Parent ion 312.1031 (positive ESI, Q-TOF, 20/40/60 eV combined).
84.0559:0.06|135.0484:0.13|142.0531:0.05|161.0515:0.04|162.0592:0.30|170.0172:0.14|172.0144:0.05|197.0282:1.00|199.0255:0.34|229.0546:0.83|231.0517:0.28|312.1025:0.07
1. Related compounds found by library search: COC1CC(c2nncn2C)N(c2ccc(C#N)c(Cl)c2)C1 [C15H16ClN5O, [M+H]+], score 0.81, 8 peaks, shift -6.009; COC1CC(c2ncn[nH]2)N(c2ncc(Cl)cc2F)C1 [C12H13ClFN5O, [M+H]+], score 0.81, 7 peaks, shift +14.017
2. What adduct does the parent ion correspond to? [M+H]+
3. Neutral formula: C13H15ClFN5O
4. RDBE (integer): 8
5. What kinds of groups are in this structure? methoxy, pyridine, pyrrolidine, aryl fluoride, aryl chloride
6. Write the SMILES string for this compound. c1nnc(C2CC(OC)CN2c2ncc(Cl)cc2F)n1C
7. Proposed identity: 5-chloro-3-fluoro-2-[(2S,4R)-4-methoxy-2-(4-methyl-4H-1,2,4-triazol-3-yl)pyrrolidin-1-yl]pyridine
